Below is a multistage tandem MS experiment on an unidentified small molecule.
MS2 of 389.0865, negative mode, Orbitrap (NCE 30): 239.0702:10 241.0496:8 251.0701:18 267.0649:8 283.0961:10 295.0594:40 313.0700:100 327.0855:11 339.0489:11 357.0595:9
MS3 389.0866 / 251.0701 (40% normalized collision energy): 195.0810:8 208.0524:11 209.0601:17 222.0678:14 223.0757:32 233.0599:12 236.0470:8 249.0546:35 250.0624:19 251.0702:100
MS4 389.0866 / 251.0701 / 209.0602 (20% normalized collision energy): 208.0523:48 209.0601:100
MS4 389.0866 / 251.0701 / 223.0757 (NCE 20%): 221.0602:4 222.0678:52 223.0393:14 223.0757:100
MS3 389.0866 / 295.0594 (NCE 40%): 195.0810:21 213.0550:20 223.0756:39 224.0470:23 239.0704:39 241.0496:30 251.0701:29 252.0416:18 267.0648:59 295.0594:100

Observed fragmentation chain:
C19H17O9-, minus C2H6O4 gives C17H11O5-
Precursor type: [M-H]-. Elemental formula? C19H18O9. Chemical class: Phenylpropanoids and polyketides > Depsides and depsidones. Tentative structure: COCc1c(O)c(C(=O)O)c(C)c2c1OC(=O)c1c(C)cc(O)c(CO)c1O2.
